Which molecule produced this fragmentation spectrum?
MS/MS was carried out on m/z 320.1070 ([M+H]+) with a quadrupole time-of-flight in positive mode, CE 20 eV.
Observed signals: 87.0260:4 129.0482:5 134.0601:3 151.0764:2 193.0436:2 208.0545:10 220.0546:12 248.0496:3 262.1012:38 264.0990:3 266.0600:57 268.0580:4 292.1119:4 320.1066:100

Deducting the [M+H]+ adduct from the precursor gives 320.1070 - 1.0073 = 319.0997 Da.
Even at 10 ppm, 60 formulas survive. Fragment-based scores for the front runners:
C7H19ClFN7O2S +1.2 ppm, 95%
C15H17N3O3S +2.1 ppm, 95%
C13H19FNO5P +3.9 ppm, 95%
C9H18N7O2PS +5.3 ppm, 95%
Tie-break: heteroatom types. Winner C15H17N3O3S (+2.1 ppm, RDBE 9); runner-up C13H19FNO5P needs more element kinds.
Interpretation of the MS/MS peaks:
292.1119 C14H18N3O2S+, loss of carbon monoxide (CO)
266.0600 C11H12N3O3S+, loss of C4H6
262.1012 C13H16N3OS+, loss of C2H2O2
220.0546 C10H10N3OS+, loss of C5H8O2
208.0545 C9H10N3OS+, loss of C6H8O2
Candidate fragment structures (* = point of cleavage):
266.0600 *OCC(=O)Nc1nc(-c2ccc(OC)cc2)ns1
220.0546 *CC(=O)Nc1nc(-c2ccc(*)cc2)ns1
208.0545 *Nc1nc(-c2ccc(OC)cc2)ns1
Taken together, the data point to 2-(cyclopropylmethoxy)-N-[3-(4-methoxyphenyl)-1,2,4-thiadiazol-5-yl]acetamide (C15H17N3O3S; n1sc(NC(=O)COCC2CC2)nc1-c1ccc(OC)cc1).
